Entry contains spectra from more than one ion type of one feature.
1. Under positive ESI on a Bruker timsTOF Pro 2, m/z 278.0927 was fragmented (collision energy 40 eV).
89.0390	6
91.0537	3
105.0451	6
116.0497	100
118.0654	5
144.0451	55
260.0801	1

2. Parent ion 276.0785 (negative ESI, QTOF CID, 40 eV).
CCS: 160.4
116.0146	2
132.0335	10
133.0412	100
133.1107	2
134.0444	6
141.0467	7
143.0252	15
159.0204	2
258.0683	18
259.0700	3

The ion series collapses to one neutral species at 277.0854 from 278.0927 as [M+H]+, 277.0858 from 276.0785 as [M-H]-.
1. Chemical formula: C16H11N3O2
2. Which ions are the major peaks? from the [M+H]+ precursor, 144.0451 C9H6NO+, 118.0654 C8H8N+, 116.0497 C8H6N+, 105.0451 C6H5N2+
3. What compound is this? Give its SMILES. N#Cc1ccc(O)c(NC(=O)c2cccc3cc[nH]c23)c1
